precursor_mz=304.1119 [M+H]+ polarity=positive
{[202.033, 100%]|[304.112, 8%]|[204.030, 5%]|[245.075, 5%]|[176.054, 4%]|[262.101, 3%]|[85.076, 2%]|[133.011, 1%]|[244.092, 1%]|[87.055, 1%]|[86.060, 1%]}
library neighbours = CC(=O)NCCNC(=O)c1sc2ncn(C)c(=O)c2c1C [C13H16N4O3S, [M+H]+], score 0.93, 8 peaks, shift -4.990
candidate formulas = C15H14F5N (-0.1 ppm), C15H17N3O2S (+1.6 ppm), C13H22NO3PS (-3.9 ppm), C9H20Cl2FN5O (+5.7 ppm); 45 CHNOPSFCl formulas within 10 ppm
formula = C15H17N3O2S
precursor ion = C15H18N3O2S+
fragments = 245.075 C13H13N2OS+, 202.033 C11H8NOS+, 176.054 C10H10NS+
smiles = CC(=O)NCCNC(=O)c1sc(C)nc1-c1ccccc1
instrument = Bruker timsTOF Pro 2
collision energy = 20 eV
ccs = 169.4
